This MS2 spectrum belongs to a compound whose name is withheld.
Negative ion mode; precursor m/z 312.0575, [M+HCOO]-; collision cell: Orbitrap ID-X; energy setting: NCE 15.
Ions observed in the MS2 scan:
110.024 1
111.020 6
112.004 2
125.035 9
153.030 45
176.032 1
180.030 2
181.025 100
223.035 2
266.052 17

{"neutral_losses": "CH2O2 (formic acid from the adduct) to 266.052", "formula": "C9H9N5O5", "rdbe": "8", "smiles": "[N-]=[N+]=NC1(CO)OC2C(Oc3nc(=O)ccn32)C1O"}
